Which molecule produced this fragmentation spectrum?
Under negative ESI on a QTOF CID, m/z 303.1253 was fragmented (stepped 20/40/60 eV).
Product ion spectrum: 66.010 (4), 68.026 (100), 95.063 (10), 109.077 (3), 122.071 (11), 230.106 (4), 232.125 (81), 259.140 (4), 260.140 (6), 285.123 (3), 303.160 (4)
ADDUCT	[M-H]-
FORMULA	C15H17FN4O2
SMILES	O=C(O)C(c1ccc(F)cc1)N1CCCC(n2cncn2)C1
